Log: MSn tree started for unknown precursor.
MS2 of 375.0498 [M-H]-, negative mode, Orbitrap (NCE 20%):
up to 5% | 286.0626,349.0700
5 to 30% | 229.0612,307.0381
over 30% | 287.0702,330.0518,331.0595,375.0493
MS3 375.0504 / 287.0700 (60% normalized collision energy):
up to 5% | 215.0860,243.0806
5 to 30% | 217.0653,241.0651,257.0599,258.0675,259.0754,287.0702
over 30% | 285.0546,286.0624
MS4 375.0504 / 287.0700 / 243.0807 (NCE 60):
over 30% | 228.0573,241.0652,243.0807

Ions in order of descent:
C21H11O7-, minus C2O4 gives C19H11O3-, minus CO2 gives C18H11O-
formula	C21H12O7
class	1-benzopyrans
smiles	O=C(O)c1ccc2c(c1)C(=O)OC21c2ccc(O)cc2Oc2cc(O)ccc21
name	5-Carboxyfluorescein
